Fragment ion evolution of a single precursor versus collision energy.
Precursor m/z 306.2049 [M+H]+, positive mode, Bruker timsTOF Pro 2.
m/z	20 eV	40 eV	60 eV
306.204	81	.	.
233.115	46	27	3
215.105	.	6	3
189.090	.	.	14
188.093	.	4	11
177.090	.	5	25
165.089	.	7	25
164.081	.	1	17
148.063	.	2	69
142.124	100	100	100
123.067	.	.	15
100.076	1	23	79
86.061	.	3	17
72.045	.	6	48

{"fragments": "233.115 C10H13N6O+; 189.090 C8H9N6+; 188.093 C9H10N5+; 177.090 C7H9N6+; 165.089 C6H9N6+; 148.063 C6H6N5+; 142.124 C8H16NO+; 100.076 C5H10NO+", "formula": "C14H23N7O", "smiles": "CCN(CC)C(=O)CCCNc1nc(N)c2cnn(C)c2n1"}
